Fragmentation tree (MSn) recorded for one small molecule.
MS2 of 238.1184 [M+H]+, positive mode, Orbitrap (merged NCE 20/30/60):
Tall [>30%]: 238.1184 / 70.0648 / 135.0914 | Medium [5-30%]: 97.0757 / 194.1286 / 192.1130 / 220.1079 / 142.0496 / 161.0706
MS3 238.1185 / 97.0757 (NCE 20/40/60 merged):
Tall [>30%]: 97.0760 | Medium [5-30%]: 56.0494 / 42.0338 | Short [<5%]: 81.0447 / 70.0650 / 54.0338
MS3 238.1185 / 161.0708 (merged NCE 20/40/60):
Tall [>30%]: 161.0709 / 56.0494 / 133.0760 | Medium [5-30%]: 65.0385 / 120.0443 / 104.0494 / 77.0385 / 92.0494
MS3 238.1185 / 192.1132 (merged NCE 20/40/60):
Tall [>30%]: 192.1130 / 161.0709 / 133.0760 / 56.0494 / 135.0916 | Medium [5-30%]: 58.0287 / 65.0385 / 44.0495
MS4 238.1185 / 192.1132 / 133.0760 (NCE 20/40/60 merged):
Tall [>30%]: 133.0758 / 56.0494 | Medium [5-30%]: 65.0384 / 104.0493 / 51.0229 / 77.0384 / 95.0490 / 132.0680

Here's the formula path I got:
C11H16N3O3+, minus C6H7NO3 gives C5H9N2+
C11H16N3O3+, minus C2H7NO2 gives C9H9N2O+
C11H16N3O3+, minus CH2O2 gives C10H14N3O+, minus C2H5NO gives C8H9N2+
Formula: C11H15N3O3
Smiles: Cc1c(C2C(C(=O)O)CC(=O)N2C)cnn1C
